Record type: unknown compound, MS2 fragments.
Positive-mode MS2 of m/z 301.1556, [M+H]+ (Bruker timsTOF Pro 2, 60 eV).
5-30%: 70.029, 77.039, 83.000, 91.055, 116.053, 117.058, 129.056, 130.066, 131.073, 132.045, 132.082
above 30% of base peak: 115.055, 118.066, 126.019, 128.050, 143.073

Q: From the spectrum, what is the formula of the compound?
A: C17H20N2O3
Q: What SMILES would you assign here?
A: COc1cc(C(=O)N2c3ccccc3C(C)(C)CC2C)on1
Q: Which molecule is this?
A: 1-(3-methoxy-1,2-oxazole-5-carbonyl)-2,4,4-trimethyl-1,2,3,4-tetrahydroquinoline
